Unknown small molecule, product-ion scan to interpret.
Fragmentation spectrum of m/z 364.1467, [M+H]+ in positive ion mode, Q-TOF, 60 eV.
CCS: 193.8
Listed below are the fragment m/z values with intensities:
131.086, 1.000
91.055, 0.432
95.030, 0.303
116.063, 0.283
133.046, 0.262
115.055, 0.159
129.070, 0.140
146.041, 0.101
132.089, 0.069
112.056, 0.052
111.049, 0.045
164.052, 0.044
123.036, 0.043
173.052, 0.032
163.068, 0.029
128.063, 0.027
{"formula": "C21H18FN3O2", "smiles": "Cc1ccc2c(c1)CCC2NC(=O)c1ccc(=O)n(-c2ccc(F)cc2)n1"}
